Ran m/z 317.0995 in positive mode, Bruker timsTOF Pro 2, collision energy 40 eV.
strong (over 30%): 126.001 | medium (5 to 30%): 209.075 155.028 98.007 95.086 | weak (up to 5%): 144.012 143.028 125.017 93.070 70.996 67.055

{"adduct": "[M+H]+", "neutral_mass": "316.0915", "precursor_ion": "C13H21N2O3S2+", "fragments": "209.075 C10H13N2OS+; 155.028 C6H7N2OS+; 126.001 C5H4NOS+; 98.007 C4H4NS+; 95.086 C7H11+", "formula": "C13H20N2O3S2", "rdbe": "5", "groups": "amide; piperidine", "smiles": "O=C(c1cc(C)sn1)N1CCCCC1CCS(C)(=O)=O"}
